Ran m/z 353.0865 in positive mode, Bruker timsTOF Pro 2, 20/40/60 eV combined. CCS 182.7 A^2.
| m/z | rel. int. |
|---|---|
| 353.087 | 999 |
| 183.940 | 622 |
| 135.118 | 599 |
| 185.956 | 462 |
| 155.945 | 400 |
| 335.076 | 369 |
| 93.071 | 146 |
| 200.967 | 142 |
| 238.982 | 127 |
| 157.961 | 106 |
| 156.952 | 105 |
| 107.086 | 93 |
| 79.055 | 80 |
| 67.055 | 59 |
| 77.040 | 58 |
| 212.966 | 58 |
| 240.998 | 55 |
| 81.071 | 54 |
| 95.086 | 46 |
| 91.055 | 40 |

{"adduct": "[M+H]+", "formula": "C16H21BrN2O2", "smiles": "O=C(NCC1CCC2(CCCCC2)O1)c1cncc(Br)c1", "name": "5-bromo-N-({1-oxaspiro[4.5]decan-2-yl}methyl)pyridine-3-carboxamide"}
